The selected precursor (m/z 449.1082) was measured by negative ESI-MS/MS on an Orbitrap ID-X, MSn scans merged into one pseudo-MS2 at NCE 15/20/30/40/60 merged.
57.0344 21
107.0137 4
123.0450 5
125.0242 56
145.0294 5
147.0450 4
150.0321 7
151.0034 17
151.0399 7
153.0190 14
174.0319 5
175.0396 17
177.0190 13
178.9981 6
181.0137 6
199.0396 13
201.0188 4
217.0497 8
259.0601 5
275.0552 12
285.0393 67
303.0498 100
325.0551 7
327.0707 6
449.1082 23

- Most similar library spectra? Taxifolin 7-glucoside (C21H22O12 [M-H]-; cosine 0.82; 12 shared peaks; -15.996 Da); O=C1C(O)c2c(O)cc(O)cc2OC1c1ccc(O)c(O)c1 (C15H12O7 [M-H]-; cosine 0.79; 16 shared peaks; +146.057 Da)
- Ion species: [M-H]-
- From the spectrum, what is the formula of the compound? C21H22O11
- RDBE: 11
- Class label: Flavonoid glycosides
- Natural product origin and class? Shikimates and Phenylpropanoids; Flavonoids; Dihydroflavonols
- What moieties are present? ketone, phenol, alcohol, glycoside, benzene ring
- Putative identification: Taxifolin 7-O-rhamnoside
- Predicted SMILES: CC1OC(Oc2cc(O)c3c(c2)OC(c2ccc(O)c(O)c2)C(O)C3=O)C(O)C(O)C1O
